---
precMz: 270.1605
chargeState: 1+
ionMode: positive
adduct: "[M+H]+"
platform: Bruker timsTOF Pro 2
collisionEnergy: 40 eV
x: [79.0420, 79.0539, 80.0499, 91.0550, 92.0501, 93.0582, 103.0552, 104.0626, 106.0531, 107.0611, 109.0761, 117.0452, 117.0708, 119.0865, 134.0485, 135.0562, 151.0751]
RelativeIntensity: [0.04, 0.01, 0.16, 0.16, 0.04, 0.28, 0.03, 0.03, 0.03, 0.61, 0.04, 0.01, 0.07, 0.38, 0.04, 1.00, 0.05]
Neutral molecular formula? C16H19N3O
Best-matching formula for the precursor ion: C16H20N3O+
If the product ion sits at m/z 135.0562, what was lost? C9H13N
Assigned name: 3-[(4-ethylphenyl)methyl]-1-[(pyridin-4-yl)methyl]urea
Q: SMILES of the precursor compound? CCc1ccc(CNC(=O)NCc2ccncc2)cc1
